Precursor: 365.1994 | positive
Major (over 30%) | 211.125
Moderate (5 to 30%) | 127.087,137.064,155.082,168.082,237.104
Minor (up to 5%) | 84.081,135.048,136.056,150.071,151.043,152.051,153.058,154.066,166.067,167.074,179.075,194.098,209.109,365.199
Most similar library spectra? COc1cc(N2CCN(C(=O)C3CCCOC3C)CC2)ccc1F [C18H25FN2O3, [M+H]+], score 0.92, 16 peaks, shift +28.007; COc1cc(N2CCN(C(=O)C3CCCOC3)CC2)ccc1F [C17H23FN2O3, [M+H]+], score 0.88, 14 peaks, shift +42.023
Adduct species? [M+H]+
Anyone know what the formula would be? C18H25FN4O3
Fragment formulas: 211.125 C11H16FN2O+, 168.082 C9H11FNO+, 155.082 C7H11N2O2+, 137.064 C8H8FN+, 127.087 C6H11N2O+
Diagnostic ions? 84.081 = tetrahydropyridinium (piperidine type)
SMILES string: COc1cc(N2CCN(C(=O)NC3C(=O)NCCC3C)CC2)ccc1F
Instrument: Bruker timsTOF Pro 2
Which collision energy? 20/40/60 eV combined
CCS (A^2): 186.8
